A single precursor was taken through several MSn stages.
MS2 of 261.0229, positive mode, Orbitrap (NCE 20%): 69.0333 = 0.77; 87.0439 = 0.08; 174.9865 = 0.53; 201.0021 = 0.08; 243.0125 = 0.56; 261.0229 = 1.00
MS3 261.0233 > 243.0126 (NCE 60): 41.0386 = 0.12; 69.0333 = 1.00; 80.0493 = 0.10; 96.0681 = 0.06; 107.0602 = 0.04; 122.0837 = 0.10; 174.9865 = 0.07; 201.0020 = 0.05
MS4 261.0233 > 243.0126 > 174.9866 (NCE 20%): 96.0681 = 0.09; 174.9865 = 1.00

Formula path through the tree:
C9H14BrN2O2+ -(H2O)-> C9H12BrN2O+ -(C4H4O)-> C5H8BrN2+
Adduct	[M+H]+
Formula	C9H13BrN2O2
Smiles	Cc1nn(C(C)CC(=O)O)c(C)c1Br
